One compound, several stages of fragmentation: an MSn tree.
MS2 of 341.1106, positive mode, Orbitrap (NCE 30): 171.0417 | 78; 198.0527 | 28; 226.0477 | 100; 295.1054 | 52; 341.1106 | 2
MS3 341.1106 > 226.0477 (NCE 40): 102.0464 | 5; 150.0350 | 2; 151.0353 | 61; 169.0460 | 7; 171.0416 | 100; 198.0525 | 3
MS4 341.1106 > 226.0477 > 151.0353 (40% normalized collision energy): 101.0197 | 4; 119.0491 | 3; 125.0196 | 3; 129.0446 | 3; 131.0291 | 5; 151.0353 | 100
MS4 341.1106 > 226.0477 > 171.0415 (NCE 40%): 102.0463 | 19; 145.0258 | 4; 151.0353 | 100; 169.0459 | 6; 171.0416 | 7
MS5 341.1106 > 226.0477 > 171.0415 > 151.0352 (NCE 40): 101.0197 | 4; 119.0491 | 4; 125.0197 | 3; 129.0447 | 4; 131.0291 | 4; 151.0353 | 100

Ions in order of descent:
C16H16F3N2O3+ -(C5H9NO2)-> C11H7F3NO+ -(C2HNO)-> C9H6F3+ -(FH)-> C9H5F2+
{"adduct": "[M+H]+", "formula": "C16H15F3N2O3", "smiles": "O=C(O)C1CCCN1Cc1coc(-c2ccccc2C(F)(F)F)n1"}
